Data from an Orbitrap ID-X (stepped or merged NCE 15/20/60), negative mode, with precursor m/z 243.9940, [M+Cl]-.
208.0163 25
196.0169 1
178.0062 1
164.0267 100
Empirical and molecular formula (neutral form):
C10H8ClNO2
Peak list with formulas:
208.0163 C10H7ClNO2-; 164.0267 C9H7ClN-
Identify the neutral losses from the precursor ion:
ClH (hydrogen chloride) to 208.0163
Connectivity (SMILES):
O=C(O)Cc1cc2cc(Cl)ccc2[nH]1
Compound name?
2-(5-chloro-1H-indol-2-yl)acetic acid
